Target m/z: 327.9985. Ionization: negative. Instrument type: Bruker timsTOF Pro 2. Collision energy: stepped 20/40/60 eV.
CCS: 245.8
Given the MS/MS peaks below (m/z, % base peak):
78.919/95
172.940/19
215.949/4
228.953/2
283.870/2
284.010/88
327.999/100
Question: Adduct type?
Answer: [M-H]-
Question: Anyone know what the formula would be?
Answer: C13H13BrFNO3
Question: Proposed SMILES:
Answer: CC1(C(=O)O)CCN(C(=O)c2cc(F)cc(Br)c2)C1
